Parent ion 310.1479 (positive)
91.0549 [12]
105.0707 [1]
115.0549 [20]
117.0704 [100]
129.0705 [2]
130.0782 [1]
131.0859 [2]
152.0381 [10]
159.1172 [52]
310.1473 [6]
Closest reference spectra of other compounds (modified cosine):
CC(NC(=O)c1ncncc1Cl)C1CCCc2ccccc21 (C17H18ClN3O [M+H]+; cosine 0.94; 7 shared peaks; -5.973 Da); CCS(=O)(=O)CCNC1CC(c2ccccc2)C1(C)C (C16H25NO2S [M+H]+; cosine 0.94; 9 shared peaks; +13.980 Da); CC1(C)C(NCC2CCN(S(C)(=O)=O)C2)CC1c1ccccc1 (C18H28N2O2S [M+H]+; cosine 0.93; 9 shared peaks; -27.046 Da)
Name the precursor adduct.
[M+H]+
Exact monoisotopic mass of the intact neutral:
309.1399
Identify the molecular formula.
C16H23NO3S
Notable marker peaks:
91.0549 = benzyl/tropylium
Can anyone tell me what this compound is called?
2-(ethanesulfonyl)-N-[(1-methyl-1,2,3,4-tetrahydronaphthalen-1-yl)methyl]acetamide
Report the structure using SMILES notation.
CCS(=O)(=O)CC(=O)NCC1(C)CCCc2ccccc21
Instrument:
Bruker timsTOF Pro 2
CE:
stepped 20/40/60 eV
CCS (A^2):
170.0
